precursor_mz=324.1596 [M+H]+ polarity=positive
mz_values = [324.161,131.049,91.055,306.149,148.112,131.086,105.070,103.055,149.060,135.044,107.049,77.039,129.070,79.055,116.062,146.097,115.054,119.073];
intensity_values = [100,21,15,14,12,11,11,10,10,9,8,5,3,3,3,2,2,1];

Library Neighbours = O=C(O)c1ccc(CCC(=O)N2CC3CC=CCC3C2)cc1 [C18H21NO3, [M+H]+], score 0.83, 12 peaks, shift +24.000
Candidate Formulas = C20H21NO3 (+0.6 ppm), C13H21N7OS (-1.6 ppm), C15H21F4NO2 (+4.6 ppm), C17H25NO3S (-9.9 ppm); 34 CHNOPSFCl formulas within 10 ppm
Formula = C20H21NO3
Fragments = 306.149 C20H20NO2+; 149.060 C9H9O2+; 148.112 C10H14N+; 131.086 C10H11+; 131.049 C9H7O+; 105.070 C8H9+; 103.055 C8H7+; 91.055 C7H7+
Groups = carboxylic acid, amide, benzene ring, pyrrolidine
Smiles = O=C(O)c1ccc(CCC(=O)N2CCC(c3ccccc3)C2)cc1
Instrument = Bruker timsTOF Pro 2
Collision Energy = stepped 20/40/60 eV
Ccs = 182.2
